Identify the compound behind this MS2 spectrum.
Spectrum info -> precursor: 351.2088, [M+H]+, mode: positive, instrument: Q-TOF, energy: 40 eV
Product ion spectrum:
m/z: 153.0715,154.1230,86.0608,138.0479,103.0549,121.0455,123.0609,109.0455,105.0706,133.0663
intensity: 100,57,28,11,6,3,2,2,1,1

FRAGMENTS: 154.1230 C9H16NO+; 153.0715 C9H10FO+; 86.0608 C4H8NO+
FORMULA: C19H27FN2O3
RDBE: 7
SMILES: COc1ccc(C(C)NC(=O)C2COCCN2C2CCCC2)cc1F
